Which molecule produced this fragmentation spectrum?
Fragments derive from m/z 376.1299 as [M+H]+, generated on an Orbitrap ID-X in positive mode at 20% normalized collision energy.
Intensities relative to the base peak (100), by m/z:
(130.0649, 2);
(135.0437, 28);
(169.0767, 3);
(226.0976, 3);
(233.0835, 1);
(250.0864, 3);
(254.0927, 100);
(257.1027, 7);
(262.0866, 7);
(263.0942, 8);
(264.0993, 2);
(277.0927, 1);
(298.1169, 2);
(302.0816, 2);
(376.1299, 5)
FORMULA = C21H17N3O4
NAME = Nortadalafil
SMILES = c12[nH]c3ccccc3c1CC1C(=O)NCC(=O)N1C2c1ccc2c(c1)OCO2
